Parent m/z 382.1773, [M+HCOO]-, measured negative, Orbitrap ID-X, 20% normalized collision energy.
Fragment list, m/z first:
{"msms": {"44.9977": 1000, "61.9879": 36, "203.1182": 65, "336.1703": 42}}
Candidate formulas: C20H23N3O2 (+0.2 ppm), C13H23N9S (-1.8 ppm), C14H29Cl2N5 (-2.7 ppm), C17H24FN3O3 (-3.2 ppm); 15 CHNOPSFCl formulas within 5 ppm. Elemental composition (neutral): C20H23N3O2. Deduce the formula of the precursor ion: C21H24N3O4-. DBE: 11. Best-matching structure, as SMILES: C1C(CNC(=O)NCc2ccccc2)CC(=O)N1c1ccc(C)cc1.
